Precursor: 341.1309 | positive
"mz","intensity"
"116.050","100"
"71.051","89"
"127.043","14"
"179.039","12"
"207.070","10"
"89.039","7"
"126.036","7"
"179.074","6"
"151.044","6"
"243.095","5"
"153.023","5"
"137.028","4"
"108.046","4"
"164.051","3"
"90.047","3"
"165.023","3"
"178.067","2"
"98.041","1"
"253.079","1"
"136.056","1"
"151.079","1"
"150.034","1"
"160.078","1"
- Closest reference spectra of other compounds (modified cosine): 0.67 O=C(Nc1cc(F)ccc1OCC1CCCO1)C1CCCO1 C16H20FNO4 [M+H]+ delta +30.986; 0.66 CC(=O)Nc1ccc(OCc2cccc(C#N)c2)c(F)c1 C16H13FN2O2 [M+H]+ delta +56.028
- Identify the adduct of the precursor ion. [M+H]+
- Empirical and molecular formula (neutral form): C19H17FN2O3
- Assigned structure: c1cc(C#N)cc(COc2ccc(NC(=O)C3CCCO3)cc2F)c1
- Compound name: N-{4-[(3-cyanophenyl)methoxy]-3-fluorophenyl}oxolane-2-carboxamide
- Instrument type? Bruker timsTOF Pro 2
- CE: 40 eV
